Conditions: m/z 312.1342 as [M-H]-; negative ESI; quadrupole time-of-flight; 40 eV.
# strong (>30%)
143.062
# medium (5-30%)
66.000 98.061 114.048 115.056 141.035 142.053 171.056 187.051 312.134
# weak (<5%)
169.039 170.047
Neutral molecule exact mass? 313.1426. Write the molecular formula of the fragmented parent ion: C17H18N3O3-. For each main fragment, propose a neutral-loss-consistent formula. 187.051 C10H7N2O2-, 171.056 C10H7N2O-, 143.062 C9H7N2-, 142.053 C9H6N2-, 98.061 C5H8NO-, 66.000 C3NO-. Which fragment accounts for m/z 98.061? C5H8NO-. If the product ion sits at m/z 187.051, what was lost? C7H11NO. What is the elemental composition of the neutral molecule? C17H19N3O3. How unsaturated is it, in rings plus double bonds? 10. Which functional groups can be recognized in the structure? ester; lactam; benzene ring; pyrazole. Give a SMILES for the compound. c1cccc(-c2n[nH]cc2C(=O)OCCN2CCCCC2=O)c1.
